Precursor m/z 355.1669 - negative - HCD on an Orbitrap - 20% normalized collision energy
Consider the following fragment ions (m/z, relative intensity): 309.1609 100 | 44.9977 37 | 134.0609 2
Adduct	[M+HCOO]-
Neutral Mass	310.1681
Formula	C19H22N2O2
Fragments	309.1609 C19H21N2O2-
Rdbe	10
Smiles	Cc1ccccc1C(=O)NCC(C)NC(=O)c1ccccc1C
